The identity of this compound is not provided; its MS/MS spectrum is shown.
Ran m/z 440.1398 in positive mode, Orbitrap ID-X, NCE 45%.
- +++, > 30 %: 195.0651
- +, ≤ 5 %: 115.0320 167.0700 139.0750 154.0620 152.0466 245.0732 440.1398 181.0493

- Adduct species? [M+H]+
- Monoisotopic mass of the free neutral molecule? 439.1314
- Can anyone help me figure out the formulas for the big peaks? 195.0651 C10H11O4+, 167.0700 C9H11O3+
- Fragment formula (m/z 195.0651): C10H11O4+
- Proposed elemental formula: C21H21N5O4S
- What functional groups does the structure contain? amide, methoxy, benzene ring
- Which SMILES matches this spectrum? CCc1nnc2sc(-c3ccc(NC(=O)c4cc(OC)c(OC)c(OC)c4)cc3)nn12
- Title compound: N-[4-(3-ethyl[1,2,4]triazolo[3,4-b][1,3,4]thiadiazol-6-yl)phenyl]-3,4,5-trimethoxybenzamide
